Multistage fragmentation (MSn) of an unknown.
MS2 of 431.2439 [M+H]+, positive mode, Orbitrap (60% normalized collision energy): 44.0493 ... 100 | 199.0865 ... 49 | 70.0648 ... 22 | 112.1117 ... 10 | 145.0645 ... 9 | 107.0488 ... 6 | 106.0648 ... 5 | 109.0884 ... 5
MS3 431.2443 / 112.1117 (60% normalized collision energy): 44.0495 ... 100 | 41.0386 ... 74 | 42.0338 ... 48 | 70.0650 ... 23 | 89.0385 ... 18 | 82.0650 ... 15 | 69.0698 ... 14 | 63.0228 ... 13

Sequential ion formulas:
C26H31N4O2+, minus C19H17N3O2 gives C7H14N+
- Neutral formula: C26H30N4O2
- Annotated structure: Cc1ccccc1-n1ncc(C(=O)NC2CC3(CCN(C)CC3)Oc3ccccc32)c1C
